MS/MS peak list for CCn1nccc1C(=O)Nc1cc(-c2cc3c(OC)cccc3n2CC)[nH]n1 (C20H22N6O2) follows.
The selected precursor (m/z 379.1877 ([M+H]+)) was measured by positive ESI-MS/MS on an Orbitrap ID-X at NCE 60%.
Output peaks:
69.0445 30 C3H5N2+
95.0238 79 C4H3N2O+
97.0758 45 C5H9N2+
123.0551 100 C6H7N2O+
173.0836 13 C11H11NO+
182.0599 14
213.1021 30
239.0561 14
240.0640 14
242.1160 13
253.0717 18 C13H9N4O2+
268.0952 49 C14H12N4O2+
317.1144 19 C17H13N6O+
318.1224 24
335.1249 15 C17H15N6O2+
346.1531 26 C19H18N6O+
